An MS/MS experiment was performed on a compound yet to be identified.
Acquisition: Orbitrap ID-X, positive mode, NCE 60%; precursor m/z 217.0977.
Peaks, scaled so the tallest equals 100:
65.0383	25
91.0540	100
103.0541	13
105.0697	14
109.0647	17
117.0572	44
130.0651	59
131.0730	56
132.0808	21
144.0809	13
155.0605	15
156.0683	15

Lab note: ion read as [M+H]+, so M = 217.0977 - 1.0073 = 216.0904 Da.
Candidates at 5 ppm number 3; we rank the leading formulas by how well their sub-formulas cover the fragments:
C12H12N2O2 +2.5 ppm, 100%
C9H13FN2O3 -2.8 ppm, 40%
C7H15F3N2S -1.8 ppm, 0%
Result: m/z 156.0683 explained (C10H8N2+, C12H12N2O2); not explained (C9H13FN2O3).
best_formula=C12H12N2O2 ppm_error=+2.5 rdbe=8
Product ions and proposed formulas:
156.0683 C10H8N2+, loss of C2H5O2
155.0605 C10H7N2+, loss of C2H6O2
91.0540 C7H7+, loss of C5H6N2O2
Which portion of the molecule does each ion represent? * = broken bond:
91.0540 *c1ccc(C)cc1
Compound: c1(C)ccc(-n2ncc(C(=O)O)c2C)cc1; Formula: C12H12N2O2
